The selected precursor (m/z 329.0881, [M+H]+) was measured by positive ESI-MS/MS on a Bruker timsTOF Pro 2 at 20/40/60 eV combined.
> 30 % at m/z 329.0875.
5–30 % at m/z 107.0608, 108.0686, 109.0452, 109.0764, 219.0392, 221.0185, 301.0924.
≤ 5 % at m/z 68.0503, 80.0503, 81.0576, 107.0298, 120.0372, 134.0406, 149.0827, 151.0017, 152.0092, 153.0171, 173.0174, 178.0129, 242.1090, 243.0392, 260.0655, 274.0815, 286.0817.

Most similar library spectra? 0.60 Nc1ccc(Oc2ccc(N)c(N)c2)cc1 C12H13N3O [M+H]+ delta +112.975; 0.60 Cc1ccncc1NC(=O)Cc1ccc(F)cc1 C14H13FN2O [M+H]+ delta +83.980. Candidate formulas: C16H13FN4OS (+4.3 ppm), C14H15F2N2O3P (+6.1 ppm), C7H16F4N4O4S (-6.1 ppm), C15H12F4N2O2 (-8.1 ppm), C11H22ClN2O3PS (+9.4 ppm); 82 CHNOPSFCl formulas within 10 ppm. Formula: C16H13FN4OS. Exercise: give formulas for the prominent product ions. 301.0924 C15H14FN4S+; 109.0764 C6H9N2+; 108.0686 C6H8N2+. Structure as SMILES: c1(-c2cccc(F)c2)csc(NC(=O)c2cc(C)nc(C)n2)n1.
